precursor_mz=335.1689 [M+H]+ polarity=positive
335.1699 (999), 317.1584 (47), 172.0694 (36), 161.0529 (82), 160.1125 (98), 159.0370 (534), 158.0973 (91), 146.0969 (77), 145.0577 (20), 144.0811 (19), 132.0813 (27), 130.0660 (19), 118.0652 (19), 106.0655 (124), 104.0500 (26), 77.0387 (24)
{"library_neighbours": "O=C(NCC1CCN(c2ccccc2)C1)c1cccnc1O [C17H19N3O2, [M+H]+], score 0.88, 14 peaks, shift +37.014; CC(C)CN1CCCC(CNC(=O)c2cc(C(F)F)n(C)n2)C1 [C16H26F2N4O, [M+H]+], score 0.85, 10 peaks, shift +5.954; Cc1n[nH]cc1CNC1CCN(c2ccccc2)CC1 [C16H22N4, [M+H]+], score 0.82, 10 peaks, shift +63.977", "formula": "C17H20F2N4O", "fragments": "161.0529 C6H7F2N2O+, 160.1125 C11H14N+, 159.0370 C6H5F2N2O+, 146.0969 C10H12N+, 106.0655 C7H8N+", "groups": "amide, aniline nitrogen, benzene ring, pyrrolidine, pyrazole", "smiles": "Cn1nc(C(=O)NCC2CCN(c3ccccc3)C2)cc1C(F)F", "instrument": "Bruker timsTOF Pro 2", "collision_energy": "20/40/60 eV combined", "ccs": "179.1"}
